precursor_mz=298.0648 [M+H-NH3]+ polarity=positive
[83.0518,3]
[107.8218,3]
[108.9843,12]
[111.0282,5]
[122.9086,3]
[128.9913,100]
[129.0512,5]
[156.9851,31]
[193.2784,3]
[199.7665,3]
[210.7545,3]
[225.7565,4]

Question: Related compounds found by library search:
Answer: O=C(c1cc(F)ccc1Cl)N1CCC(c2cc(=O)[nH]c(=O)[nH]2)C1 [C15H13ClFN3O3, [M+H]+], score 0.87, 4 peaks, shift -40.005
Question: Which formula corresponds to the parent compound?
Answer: C14H16ClFN2O3
Question: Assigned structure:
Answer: COCC1(C(N)=O)CCCN1C(=O)c1ccc(Cl)c(F)c1
Question: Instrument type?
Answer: Bruker timsTOF Pro 2
Question: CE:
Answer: 60 eV
Question: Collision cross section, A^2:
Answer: 166.7
